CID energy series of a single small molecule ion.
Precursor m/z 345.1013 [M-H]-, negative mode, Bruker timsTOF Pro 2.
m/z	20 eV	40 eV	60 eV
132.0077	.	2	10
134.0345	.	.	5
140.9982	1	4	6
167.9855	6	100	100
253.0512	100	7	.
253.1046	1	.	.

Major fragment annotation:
167.9855 C7H3ClNO2-, 132.0077 C7H2NO2-
Formula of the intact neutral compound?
C18H19ClN2O3
Compound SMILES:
O=C(Nc1ccc(OCc2cccnc2)c(Cl)c1)C1CCCOC1
Which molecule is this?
N-{3-chloro-4-[(pyridin-3-yl)methoxy]phenyl}oxane-3-carboxamide
